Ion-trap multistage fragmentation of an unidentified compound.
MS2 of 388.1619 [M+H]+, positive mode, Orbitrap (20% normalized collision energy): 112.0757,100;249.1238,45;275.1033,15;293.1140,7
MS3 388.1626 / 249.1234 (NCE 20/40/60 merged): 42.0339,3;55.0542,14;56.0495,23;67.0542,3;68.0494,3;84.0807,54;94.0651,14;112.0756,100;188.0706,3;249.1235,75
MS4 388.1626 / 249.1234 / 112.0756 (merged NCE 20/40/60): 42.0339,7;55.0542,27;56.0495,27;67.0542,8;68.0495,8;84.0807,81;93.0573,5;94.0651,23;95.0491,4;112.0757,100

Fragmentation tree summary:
C18H22N5O5+, minus C5H5N3O2 gives C13H17N2O3+, minus C7H7NO2 gives C6H10NO+
FORMULA: C18H21N5O5
SMILES: O1COc2cc(NC(=O)C3CCN(C(=O)NCc4nc(C)no4)CC3)ccc21
